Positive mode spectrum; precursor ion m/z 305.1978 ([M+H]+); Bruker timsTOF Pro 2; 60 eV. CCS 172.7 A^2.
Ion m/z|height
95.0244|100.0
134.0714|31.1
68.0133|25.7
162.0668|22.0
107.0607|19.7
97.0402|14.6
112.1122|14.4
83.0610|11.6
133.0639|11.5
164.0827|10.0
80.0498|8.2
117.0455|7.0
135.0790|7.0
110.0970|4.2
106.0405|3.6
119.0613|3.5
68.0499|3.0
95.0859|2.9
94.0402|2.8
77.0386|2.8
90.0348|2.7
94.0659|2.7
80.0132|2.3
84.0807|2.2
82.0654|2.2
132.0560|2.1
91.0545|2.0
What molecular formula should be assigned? C16H24N4O2. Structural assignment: COCC1CCCCN(C(=O)c2cnc(C3CC3)nc2N)C1.
